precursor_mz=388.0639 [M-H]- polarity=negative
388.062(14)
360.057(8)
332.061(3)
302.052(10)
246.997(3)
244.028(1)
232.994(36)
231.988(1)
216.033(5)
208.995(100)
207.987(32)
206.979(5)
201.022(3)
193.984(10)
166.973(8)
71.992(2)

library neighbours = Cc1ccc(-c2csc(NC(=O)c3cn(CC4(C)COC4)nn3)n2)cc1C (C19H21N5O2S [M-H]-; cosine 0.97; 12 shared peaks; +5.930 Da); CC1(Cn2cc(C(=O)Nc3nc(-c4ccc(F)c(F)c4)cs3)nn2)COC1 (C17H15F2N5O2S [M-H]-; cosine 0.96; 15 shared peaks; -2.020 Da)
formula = C17H16ClN5O2S
precursor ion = C17H15ClN5O2S-
fragments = 208.995 C9H6ClN2S-, 206.979 C9H4ClN2S-, 193.984 C9H5ClNS-
groups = amide, benzene ring, thiazole, aryl chloride
smiles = CC1(Cn2cc(C(=O)Nc3nc(-c4ccc(Cl)cc4)cs3)nn2)COC1
instrument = Bruker timsTOF Pro 2
collision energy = 20/40/60 eV combined
ccs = 203.9
